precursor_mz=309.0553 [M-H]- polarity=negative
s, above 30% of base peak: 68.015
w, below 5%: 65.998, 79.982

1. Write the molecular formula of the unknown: C13H14N2O5S
2. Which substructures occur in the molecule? carboxylic acid; sulfonamide; benzene ring
3. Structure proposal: Cc1ccc(S(=O)(=O)NC(C)c2ccon2)cc1C(=O)O
4. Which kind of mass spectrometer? Bruker timsTOF Pro 2
5. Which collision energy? 60 eV
6. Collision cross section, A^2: 164.7
